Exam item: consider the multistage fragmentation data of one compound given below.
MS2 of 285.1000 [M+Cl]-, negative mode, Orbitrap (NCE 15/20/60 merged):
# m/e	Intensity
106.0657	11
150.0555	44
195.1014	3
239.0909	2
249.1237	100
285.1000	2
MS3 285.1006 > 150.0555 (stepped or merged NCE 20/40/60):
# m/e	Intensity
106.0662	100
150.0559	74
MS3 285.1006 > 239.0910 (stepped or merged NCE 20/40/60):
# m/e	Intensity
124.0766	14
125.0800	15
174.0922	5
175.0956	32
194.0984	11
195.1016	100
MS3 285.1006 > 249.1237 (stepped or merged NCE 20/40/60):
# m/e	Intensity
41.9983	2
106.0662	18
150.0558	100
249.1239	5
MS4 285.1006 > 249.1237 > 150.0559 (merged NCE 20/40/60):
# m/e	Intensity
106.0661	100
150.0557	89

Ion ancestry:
C13H18ClN2O3- -(C5H10ClNO)-> C8H8NO2-
C13H18ClN2O3- -(ClH)-> C13H17N2O3- -(C5H9NO)-> C8H8NO2-
1. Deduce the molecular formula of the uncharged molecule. C13H18N2O3
2. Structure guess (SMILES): c1(C)ccc(C(=O)O)cc1NC(=O)NC(C)(C)C
